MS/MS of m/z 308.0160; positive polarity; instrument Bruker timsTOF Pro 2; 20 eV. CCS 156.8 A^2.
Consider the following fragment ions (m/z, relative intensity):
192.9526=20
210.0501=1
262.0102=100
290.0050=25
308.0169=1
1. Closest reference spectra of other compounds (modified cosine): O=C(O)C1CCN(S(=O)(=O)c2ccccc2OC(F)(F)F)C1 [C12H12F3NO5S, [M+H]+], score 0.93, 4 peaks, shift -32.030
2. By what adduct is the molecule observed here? [M+H]+
3. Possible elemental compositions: C11H11ClFNO4S (+1.9 ppm), C7H10ClF3N3O3P (-4.3 ppm), C12H4ClF2N5O (+4.8 ppm), C12HF4N5O (-9.8 ppm); 71 CHNOPSFCl formulas within 10 ppm
4. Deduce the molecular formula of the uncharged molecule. C11H11ClFNO4S
5. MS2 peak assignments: 290.0050 C11H10ClFNO3S+; 262.0102 C10H10ClFNO2S+; 192.9526 C6H3ClFO2S+
6. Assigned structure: O=C(O)C1CCN(S(=O)(=O)c2cccc(Cl)c2F)C1
